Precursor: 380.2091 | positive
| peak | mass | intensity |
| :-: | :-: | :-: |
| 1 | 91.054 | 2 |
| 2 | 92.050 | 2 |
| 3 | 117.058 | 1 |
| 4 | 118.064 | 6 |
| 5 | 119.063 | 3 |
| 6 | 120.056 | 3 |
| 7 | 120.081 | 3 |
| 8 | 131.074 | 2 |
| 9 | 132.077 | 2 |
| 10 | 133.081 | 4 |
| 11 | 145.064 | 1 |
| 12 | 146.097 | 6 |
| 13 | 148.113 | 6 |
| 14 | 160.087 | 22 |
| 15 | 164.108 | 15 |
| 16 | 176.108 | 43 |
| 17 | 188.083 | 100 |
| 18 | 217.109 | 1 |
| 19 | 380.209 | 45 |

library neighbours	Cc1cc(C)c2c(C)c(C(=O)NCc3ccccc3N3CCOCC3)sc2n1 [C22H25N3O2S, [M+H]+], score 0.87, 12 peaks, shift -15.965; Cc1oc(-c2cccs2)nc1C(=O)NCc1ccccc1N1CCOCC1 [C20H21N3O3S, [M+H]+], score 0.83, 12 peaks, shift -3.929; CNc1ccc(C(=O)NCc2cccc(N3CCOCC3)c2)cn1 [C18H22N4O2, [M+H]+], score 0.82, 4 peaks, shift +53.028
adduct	[M+H]+
candidate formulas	C21H25N5O2 (+2.6 ppm), C13H26F5N5O2 (+3.1 ppm), C18H35ClNO3P (-6.6 ppm), C14H30FN7S2 (+7.9 ppm), C15H30FN5O3S (-9.3 ppm); 43 CHNOPSFCl formulas within 10 ppm
formula	C21H25N5O2
smiles	Cc1nc2c(cc1C(=O)NCc1ccccc1N1CCOCC1)c(C)nn2C
instrument	Bruker timsTOF Pro 2
collision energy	20/40/60 eV combined
ccs	196.3
